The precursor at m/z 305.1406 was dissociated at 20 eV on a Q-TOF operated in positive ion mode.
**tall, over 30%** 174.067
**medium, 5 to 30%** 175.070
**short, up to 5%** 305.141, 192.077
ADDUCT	[M+H]+
FORMULA	C18H16N4O
PRECURSOR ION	C18H17N4O+
FRAGMENTS	174.067 C9H8N3O+
GROUPS	amide, benzene ring, pyrazole, pyrimidine, alkyne
SMILES	c1(C)cc(C)nc2c(C(=O)NCc3cccc(C#C)c3)cnn12
